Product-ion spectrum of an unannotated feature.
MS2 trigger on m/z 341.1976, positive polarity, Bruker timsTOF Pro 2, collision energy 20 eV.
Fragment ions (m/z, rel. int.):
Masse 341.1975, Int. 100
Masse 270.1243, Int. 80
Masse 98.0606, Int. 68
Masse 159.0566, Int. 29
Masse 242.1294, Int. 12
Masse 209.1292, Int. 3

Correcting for [M+H]+, the parent compound comes out at 341.1976 - 1.0073 = 340.1903 Da.
Got 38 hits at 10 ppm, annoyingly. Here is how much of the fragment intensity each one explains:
C19H24N4O2 +1.2 ppm, 100%
C9H22F2N10O2 +2.3 ppm, 100%
C14H25ClN8 +3.7 ppm, 100%
Equal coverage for C19H24N4O2 and C14H25ClN8 in the MS/MS; the formula we report is C19H24N4O2 (+1.2 ppm, RDBE 10).
Observed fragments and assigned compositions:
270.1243 C15H16N3O2+, loss of pyrrolidine (C4H9N)
242.1294 C14H16N3O+, loss of C5H9NO
159.0566 C9H7N2O+, loss of C10H18N2O
98.0606 C5H8NO+, loss of C14H17N3O
Match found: C19H24N4O2 / Cc1cccc(-c2noc(C3CCN(C(=O)N4CCCC4)CC3)n2)c1
